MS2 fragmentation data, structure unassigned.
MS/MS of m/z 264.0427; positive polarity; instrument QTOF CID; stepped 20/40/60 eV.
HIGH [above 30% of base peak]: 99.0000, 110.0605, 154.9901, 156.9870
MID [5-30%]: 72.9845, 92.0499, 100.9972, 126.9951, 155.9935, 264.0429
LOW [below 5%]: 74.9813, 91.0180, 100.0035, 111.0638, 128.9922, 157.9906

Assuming [M+H]+, subtracting the adduct gives 264.0427 - 1.0073 = 263.0354 Da for the neutral.
Candidates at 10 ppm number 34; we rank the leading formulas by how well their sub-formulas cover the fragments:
C6H10ClN7OS -0.7 ppm, 77%
C9H11FNO5P -1.8 ppm, 77%
C13H10ClNO3 +1.9 ppm, 77%
C10H11ClFNO4 -2.4 ppm, 77%
C7H11ClN5O2P +5.8 ppm, 76%
Rather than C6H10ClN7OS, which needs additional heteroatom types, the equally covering C13H10ClNO3 is selected (+1.9 ppm, RDBE 9).
How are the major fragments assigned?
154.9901 C7H4ClO2+, loss of C6H7NO
126.9951 C6H4ClO+, loss of C7H7NO2
110.0605 C6H8NO+, loss of C7H3ClO2
99.0000 C5H4Cl+, loss of C8H7NO3
92.0499 C6H6N+, loss of C7H5ClO3
91.0180 C6H3O+, loss of C7H8ClNO2
The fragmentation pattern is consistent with O=C(OCc1ccccn1)c1ccc(O)c(Cl)c1, formula C13H10ClNO3.
